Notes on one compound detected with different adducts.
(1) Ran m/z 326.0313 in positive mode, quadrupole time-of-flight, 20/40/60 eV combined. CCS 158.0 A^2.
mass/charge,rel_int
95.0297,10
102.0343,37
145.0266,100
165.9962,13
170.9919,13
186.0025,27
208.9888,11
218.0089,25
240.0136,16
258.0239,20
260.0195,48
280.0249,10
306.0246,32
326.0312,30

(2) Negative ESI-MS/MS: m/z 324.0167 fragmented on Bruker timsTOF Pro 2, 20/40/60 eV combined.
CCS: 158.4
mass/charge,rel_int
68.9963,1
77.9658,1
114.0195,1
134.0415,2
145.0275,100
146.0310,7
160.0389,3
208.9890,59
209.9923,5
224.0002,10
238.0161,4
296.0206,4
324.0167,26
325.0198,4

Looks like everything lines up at 325.0240 from 326.0313 as [M+H]+; 325.0240 from 324.0167 as [M-H]- neutral.
Question: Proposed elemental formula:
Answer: C11H10F3NO5S
Question: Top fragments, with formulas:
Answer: from the [M-H]- precursor, 296.0206 C10H9F3NO4S-; 208.9890 C7H4F3O2S-; 145.0275 C7H4F3-
Question: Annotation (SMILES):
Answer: FC(F)(F)c1ccccc1S(=O)(=O)N1CC(O)(C(=O)O)C1
